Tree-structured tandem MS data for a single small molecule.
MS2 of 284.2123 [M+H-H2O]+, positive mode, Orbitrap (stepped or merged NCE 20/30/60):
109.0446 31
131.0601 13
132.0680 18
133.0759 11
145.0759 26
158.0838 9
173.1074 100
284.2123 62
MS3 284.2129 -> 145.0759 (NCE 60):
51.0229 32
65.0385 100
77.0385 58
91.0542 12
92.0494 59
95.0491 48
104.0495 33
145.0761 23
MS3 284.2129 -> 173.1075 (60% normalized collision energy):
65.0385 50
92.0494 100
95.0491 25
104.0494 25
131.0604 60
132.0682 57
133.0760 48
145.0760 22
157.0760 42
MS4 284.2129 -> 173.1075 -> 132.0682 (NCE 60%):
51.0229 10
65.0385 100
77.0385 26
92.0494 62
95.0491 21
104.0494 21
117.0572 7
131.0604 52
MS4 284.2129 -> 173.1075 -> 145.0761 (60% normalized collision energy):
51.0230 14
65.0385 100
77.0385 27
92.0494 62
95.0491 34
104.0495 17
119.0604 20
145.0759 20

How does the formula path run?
C18H26N3+ -(C9H17N)-> C9H9N2+
C18H26N3+ -(C7H13N)-> C11H13N2+ -(C3H5)-> C8H8N2+
C18H26N3+ -(C7H13N)-> C11H13N2+ -(C2H4)-> C9H9N2+
Question: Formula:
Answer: C18H27N3O
Question: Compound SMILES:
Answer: CCCn1c(CNCC2(O)CCCCC2)nc2ccccc21
